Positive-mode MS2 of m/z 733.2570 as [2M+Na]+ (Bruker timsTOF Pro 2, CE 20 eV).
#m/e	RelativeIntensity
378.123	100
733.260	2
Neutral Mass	355.1332
Formula	C19H18FN3O3
